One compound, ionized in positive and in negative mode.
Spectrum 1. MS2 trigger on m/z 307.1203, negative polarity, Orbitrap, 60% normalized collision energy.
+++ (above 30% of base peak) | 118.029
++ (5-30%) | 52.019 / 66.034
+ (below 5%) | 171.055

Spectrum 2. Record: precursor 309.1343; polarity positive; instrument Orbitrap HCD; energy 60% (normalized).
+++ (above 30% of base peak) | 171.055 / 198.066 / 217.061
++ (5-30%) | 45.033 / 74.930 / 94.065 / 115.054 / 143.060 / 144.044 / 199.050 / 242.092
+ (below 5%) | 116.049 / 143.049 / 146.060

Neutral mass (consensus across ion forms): 308.1276 from 307.1203 as [M-H]-, 308.1270 from 309.1343 as [M+H]+
Question: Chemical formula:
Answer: C17H16N4O2
Question: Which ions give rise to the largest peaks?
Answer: from the [M-H]- precursor, 66.034 C4H4N-; 52.019 C3H2N-
Question: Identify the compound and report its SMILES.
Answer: c1cccc2c1-c1n[nH]c(C(=O)NCCn3cccc3)c1CO2
